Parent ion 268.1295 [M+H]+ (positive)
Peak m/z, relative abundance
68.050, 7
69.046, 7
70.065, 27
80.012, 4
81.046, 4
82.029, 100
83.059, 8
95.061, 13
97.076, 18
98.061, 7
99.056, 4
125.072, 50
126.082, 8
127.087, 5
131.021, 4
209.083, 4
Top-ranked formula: C12H17N3O4. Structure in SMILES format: COCCN1CCN(C(=O)c2cc(C)no2)CC1=O. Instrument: Bruker timsTOF Pro 2. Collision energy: 60 eV. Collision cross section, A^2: 162.2.
